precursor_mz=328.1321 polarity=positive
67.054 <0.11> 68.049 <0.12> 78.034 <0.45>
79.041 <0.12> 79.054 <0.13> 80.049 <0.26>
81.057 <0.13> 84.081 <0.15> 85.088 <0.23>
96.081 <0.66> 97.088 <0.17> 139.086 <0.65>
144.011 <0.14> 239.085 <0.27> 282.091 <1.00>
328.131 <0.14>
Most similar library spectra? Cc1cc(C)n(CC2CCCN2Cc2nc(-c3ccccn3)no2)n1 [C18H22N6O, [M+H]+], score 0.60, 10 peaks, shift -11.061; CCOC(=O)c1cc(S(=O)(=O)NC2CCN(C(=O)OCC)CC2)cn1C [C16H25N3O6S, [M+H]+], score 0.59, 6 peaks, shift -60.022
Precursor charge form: [M+H]+
So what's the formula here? C14H21N3O4S
Q: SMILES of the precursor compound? CCOC(=O)NCC1CCN(S(=O)(=O)c2cccnc2)CC1
Instrument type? Orbitrap ID-X, MSn scans merged into one pseudo-MS2
Which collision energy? merged NCE 20/30/40/60
